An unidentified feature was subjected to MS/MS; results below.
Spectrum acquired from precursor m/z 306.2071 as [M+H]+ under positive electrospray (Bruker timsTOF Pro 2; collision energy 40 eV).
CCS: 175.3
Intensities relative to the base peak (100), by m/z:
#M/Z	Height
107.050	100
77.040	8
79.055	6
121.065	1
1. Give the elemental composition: C18H27NO3
2. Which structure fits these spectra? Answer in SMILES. OC1(CNCc2ccccc2OC2CCCC2)CCOCC1
